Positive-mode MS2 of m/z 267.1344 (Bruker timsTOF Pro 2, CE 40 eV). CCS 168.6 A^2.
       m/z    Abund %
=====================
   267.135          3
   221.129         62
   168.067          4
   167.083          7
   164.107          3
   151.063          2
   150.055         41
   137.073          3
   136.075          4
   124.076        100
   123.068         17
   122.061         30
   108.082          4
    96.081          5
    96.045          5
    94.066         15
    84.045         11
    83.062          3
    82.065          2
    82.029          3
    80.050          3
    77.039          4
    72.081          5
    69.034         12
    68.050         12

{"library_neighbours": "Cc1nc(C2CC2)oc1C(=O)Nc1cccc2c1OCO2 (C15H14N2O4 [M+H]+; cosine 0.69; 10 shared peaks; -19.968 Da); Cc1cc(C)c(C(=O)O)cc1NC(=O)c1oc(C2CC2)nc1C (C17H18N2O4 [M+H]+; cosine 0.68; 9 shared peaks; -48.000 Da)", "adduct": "[M+H]+", "formula": "C13H18N2O4", "fragments": "221.129 C12H17N2O2+, 150.055 C8H8NO2+, 124.076 C7H10NO+", "smiles": "Cc1nc(C2CC2)oc1C(=O)NC(C(=O)O)C(C)C"}
